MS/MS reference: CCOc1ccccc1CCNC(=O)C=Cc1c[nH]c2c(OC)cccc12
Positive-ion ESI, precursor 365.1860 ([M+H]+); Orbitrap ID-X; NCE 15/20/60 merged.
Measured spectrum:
121.065;3.0 C8H9O+
145.065;7.0 C10H9O+
157.052;2.9 C10H7NO+
172.076;4.8 C11H10NO+
185.047;58.8 C11H7NO2+
200.071;100.0 C12H10NO2+
365.186;3.9 C22H25N2O3+
